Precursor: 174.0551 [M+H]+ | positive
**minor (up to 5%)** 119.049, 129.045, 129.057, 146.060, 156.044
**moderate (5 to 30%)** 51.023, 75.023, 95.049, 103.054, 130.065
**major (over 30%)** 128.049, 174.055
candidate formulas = C10H7NO2 (+0.8 ppm), C5H10F3NS (-4.5 ppm)
formula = C10H7NO2
fragments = 146.060 C9H8NO+, 130.065 C9H8N+, 128.049 C9H6N+
neutral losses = CO (carbon monoxide) to 146.060, CO2 (carbon dioxide) to 130.065, CH2O2 (formic acid (or H2O + CO)) to 128.049
groups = carboxylic acid, benzene ring, pyridine
smiles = O=C(O)c1cccc2ccncc12
name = Isoquinoline-8-carboxylic acid
instrument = Orbitrap ID-X, MSn scans merged into one pseudo-MS2
collision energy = NCE 20/40/60 merged
